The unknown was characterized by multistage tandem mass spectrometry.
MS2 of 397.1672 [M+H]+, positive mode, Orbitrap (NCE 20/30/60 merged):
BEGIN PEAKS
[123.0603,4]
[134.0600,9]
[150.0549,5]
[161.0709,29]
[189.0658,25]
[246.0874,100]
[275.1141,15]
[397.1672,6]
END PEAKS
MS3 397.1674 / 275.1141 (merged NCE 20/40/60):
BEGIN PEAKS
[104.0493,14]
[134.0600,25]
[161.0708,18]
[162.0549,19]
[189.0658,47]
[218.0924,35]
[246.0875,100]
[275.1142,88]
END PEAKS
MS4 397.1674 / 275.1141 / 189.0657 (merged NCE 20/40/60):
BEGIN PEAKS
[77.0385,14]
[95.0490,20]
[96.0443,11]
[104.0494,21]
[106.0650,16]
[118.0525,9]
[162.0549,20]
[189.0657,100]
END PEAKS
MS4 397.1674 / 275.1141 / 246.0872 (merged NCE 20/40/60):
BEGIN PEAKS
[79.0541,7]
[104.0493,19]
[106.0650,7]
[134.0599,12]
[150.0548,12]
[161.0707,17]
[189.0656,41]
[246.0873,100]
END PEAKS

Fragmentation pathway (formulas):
C21H22FN4O3+, minus C8H7F gives C13H15N4O3+, minus C3H6N2O gives C10H9N2O2+
C21H22FN4O3+, minus C8H7F gives C13H15N4O3+, minus CH3N gives C12H12N3O3+
Q: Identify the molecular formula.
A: C21H21FN4O3
Q: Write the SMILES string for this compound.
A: c1c(F)cccc1C1CCN1C(=O)c1cnc2c(c1CC)c(=O)n(C)c(=O)n2C
